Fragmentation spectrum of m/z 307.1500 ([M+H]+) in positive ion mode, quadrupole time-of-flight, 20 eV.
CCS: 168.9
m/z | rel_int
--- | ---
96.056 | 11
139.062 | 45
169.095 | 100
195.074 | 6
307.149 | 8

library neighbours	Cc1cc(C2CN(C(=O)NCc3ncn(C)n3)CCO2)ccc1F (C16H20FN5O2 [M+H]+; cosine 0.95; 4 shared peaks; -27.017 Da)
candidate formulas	C15H27ClO2S (+2.3 ppm), C21H19FO (+2.4 ppm), C11H17F3N6O (+3.7 ppm); 31 CHNOPSFCl formulas within 10 ppm
formula	C11H17F3N6O
smiles	Cn1cnc(CNC(=O)N2CCN(CC(F)(F)F)CC2)n1
